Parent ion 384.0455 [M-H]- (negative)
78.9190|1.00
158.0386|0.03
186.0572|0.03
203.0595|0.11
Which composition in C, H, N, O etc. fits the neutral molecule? C16H20BrNO5. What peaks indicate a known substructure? 78.9190 = bromide. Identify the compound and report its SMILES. CCCOc1c(Br)cc(C(=O)N2CCCC2C(=O)O)cc1OC. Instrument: Bruker timsTOF Pro 2. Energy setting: 60 eV. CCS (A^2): 183.4.
